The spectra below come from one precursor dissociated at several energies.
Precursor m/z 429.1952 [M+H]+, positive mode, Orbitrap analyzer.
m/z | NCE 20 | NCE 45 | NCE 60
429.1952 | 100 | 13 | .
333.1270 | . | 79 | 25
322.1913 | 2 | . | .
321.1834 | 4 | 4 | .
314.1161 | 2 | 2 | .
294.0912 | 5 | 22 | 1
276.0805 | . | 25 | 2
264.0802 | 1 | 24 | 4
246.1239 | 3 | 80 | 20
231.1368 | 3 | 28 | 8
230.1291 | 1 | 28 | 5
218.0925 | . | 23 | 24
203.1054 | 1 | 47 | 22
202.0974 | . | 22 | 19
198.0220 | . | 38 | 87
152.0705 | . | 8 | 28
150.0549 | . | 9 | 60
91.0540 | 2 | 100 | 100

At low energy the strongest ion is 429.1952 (C22H29N4O3S+), but at high energy 91.0540 (C7H7+) outgrows it.
formula	C22H28N4O3S
smiles	CCN(Cc1ccccc1)S(=O)(=O)c1c(C)c(-c2nnc(C3CCC3)o2)n(C)c1C
